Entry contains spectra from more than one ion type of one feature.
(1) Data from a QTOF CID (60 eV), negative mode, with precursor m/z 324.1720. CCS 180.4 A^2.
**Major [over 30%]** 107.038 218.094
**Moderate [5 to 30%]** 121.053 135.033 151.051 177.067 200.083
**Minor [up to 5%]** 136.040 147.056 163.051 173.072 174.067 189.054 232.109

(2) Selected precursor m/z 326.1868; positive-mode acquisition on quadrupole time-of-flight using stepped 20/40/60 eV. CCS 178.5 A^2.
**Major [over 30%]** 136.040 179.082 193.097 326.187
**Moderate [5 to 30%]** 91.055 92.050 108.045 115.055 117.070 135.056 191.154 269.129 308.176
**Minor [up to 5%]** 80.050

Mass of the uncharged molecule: 325.1793 from 324.1720 as [M-H]-; 325.1795 from 326.1868 as [M+H]+.
FORMULA: C19H23N3O2
FRAGMENTS: from the [M+H]+ precursor, 308.176 C19H22N3O+, 193.097 C10H13N2O2+, 191.154 C12H19N2+, 179.082 C9H11N2O2+, 136.040 C7H6NO2+
SMILES: Cc1cncc(C(=O)N2CCN(C)C(Cc3ccccc3)C2)c1O
